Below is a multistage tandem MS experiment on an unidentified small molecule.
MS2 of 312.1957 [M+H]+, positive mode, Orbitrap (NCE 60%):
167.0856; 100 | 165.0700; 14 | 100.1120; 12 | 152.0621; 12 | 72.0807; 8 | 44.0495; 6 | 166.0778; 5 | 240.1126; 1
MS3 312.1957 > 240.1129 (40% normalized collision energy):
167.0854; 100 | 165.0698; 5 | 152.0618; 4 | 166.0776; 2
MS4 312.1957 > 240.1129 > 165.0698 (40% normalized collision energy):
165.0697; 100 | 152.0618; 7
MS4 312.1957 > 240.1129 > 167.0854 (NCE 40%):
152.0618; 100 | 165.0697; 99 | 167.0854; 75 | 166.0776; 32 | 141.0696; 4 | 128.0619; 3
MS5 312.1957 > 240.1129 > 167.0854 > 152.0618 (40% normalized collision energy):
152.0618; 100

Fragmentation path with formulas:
C20H26NO2+ -(C4H10N)-> C16H16O2+ -(C3H7O2)-> C13H9+
C20H26NO2+ -(C4H10N)-> C16H16O2+ -(C3H5O2)-> C13H11+ -(CH3)-> C12H8+
Question: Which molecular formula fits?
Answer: C20H25NO2
Question: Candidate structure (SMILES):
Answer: CCN(CC)CCOC(=O)C(c1ccccc1)c1ccccc1
Question: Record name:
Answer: adiphenine
